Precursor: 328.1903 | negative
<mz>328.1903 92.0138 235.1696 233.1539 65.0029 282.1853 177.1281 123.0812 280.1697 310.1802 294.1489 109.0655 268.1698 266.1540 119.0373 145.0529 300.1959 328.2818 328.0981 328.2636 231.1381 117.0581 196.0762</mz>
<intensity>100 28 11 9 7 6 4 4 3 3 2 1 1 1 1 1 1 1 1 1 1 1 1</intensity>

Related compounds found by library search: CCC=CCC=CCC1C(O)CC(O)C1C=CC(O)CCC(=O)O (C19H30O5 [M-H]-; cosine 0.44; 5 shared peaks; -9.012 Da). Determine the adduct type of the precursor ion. [M-H]-. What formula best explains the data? C20H27NO3. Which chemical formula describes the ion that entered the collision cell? C20H26NO3-. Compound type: Estrane steroids. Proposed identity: Trilostane. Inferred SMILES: CC12CCC3C(CCC45OC4C(O)=C(C#N)CC35C)C1CCC2O. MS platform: Orbitrap ID-X. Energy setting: NCE 20/45/60 merged.
